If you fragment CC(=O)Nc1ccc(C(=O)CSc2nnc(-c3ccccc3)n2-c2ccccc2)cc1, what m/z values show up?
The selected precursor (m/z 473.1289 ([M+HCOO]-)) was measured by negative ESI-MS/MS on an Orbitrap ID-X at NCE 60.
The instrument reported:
(57.9751 997) (103.0422 33) (117.0453 53) (146.0604 31) (147.0683 177) (149.0172 22) (149.0474 22) (160.0396 92) (164.0709 27) (174.0552 41) (175.0630 101) (178.0324 82) (206.0274 21) (220.0871 225) (252.0592 999)
